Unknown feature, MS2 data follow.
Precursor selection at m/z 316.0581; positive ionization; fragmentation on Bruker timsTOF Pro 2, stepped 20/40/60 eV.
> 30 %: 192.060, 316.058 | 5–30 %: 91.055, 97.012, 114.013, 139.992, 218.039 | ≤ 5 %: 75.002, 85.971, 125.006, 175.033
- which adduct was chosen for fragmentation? [M+H]+
- Molecular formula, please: C15H13N3OS2
- Groups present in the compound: amide, benzene ring, thiophene
- Assigned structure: O=C(Cc1cccs1)Nc1nnc(Cc2ccccc2)s1
- Substance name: N-(5-benzyl-1,3,4-thiadiazol-2-yl)-2-(thiophen-2-yl)acetamide
